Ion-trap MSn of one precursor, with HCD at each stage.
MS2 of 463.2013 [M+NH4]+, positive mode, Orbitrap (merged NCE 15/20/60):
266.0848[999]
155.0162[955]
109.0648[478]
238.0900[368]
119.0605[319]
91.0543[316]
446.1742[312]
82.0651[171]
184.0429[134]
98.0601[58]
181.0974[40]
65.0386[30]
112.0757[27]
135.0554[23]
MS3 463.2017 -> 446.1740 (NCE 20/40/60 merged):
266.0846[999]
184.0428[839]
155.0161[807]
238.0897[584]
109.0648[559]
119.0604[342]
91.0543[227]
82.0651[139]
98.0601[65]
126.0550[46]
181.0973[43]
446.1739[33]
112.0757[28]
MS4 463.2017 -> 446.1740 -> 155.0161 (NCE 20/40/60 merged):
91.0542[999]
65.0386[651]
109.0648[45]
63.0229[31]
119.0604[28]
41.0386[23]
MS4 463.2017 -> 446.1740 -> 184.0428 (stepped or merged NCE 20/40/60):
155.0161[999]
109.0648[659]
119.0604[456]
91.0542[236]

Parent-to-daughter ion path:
C22H31N4O5S+ -(H3N)-> C22H28N3O5S+ -(C15H21N3O3)-> C7H7O2S+
C22H31N4O5S+ -(H3N)-> C22H28N3O5S+ -(C14H18N2O3)-> C8H10NO2S+
1. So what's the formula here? C22H27N3O5S
2. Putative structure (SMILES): CCOC(=O)Nc1ccc(NC(=O)C2CCN(S(=O)(=O)c3ccc(C)cc3)CC2)cc1
